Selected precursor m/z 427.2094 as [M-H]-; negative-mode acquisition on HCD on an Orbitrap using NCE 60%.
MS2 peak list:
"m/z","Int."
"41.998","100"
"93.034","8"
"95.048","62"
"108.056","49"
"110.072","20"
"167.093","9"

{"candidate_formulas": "C16H29ClN10O2 (+0.8 ppm), C21H28N6O4 (-1.2 ppm), C24H32F4S (+1.4 ppm), C16H28F4N6O3 (+1.8 ppm), C17H35F2N4O2PS (-4.6 ppm); 59 CHNOPSFCl formulas within 5 ppm", "formula": "C21H28N6O4", "fragments": "108.056 C5H6N3-; 95.048 C4H5N3-; 41.998 CNO-", "diagnostic_ions": "41.998 = cyanate", "smiles": "CNC(=O)Cn1nc(NC(=O)NC(C)c2ccc(OCC(=O)NC3CC3)cc2)cc1C"}
